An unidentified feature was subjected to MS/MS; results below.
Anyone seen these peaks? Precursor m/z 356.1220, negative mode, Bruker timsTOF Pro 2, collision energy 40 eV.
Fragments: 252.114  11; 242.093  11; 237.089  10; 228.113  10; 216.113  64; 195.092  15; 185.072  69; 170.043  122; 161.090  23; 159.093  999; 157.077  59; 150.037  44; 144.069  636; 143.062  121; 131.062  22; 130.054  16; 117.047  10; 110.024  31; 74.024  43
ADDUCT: [M-H]-
FORMULA: C16H18F3N3O3
SMILES: CCc1nc2ccccc2n1CC(=O)N(CCC(F)(F)F)CC(=O)O
